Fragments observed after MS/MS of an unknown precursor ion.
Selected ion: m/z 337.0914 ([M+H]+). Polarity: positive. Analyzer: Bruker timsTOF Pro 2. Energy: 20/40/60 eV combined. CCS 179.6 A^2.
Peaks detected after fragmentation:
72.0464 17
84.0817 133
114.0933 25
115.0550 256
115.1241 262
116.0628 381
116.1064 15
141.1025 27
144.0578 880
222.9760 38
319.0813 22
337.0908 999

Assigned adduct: [M+H]+. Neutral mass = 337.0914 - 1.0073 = 336.0841 Da.
Elemental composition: C16H21BrN2O, +1.2 ppm, RDBE 7.
Fragment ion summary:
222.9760 C10H8BrO+, loss of C6H14N2
144.0578 C10H8O+, loss of C6H14BrN2
116.0628 C9H8+, loss of C7H14BrN2O
115.1241 C6H15N2+, loss of C10H7BrO
115.0550 C9H7+, loss of C7H15BrN2O
84.0817 C5H10N+, loss of C11H12BrNO
Record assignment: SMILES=CNCC1CCN(C(=O)C2CC2c2ccc(Br)cc2)C1; formula=C16H21BrN2O
